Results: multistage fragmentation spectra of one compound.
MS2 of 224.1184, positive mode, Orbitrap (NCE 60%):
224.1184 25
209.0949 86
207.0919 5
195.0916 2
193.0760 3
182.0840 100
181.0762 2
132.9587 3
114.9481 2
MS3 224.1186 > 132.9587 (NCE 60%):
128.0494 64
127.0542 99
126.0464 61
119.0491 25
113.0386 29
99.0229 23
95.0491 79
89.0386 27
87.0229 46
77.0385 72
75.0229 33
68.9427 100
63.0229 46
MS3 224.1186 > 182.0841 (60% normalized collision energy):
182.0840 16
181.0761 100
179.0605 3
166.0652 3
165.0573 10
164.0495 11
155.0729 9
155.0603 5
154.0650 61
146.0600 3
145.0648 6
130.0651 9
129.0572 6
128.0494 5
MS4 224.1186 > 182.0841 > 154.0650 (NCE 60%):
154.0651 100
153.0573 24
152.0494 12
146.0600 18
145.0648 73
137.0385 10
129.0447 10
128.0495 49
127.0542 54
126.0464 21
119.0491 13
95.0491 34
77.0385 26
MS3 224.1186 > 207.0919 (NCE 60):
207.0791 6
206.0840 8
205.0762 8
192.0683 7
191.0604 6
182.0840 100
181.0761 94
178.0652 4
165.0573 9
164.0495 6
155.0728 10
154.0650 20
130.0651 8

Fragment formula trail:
C14H14N3+ -(C2H4N)-> C12H10N2+ -(CH2N)-> C11H8N+
C14H14N3+ -(H3N)-> C14H11N2+
Which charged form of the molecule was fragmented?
[M]+
Which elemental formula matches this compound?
C14H14N3+
Any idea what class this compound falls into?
Organoheterocyclic compounds > Quinolines and derivatives > Benzoquinolines
Give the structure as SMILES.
C[n+]1c2cc(N)ccc2cc2ccc(N)cc21
Best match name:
3,6-Diamino-10-methylacridinium
